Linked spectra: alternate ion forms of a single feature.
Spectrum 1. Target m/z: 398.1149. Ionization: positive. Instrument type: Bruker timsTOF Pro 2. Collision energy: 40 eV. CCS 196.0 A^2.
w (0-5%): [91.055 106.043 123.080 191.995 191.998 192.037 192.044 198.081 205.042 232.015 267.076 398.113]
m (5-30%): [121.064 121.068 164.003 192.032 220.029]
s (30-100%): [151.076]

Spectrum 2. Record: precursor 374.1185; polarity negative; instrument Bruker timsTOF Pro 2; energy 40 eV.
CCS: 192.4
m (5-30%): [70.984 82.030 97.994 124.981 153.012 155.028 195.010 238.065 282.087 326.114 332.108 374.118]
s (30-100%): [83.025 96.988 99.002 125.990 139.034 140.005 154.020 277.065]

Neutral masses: 375.1257 from 398.1149 as [M+Na]+, 375.1258 from 374.1185 as [M-H]-.
Elemental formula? C18H21N3O4S. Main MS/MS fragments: from the [M-H]- precursor, 277.065 C13H13N2O3S-, 140.005 C5H4N2OS-, 139.034 C6H7N2S-, 125.990 C4H2N2OS-, 96.988 C3HN2S-. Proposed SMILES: COc1ccc(CN(C(=O)c2csc(NC(C)=O)n2)C2CC2)c(OC)c1.
